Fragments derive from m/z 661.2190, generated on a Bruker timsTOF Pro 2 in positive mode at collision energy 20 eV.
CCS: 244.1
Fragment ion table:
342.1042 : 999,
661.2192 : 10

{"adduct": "[2M+Na]+", "formula": "C13H16F3N3O3"}
